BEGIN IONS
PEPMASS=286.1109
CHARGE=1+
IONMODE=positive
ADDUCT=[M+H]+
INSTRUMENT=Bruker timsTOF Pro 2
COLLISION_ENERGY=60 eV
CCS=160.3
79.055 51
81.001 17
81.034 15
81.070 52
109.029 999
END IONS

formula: C13H19NO4S
smiles: Cc1ccc(C(=O)NC2CCCCC2S(C)(=O)=O)o1
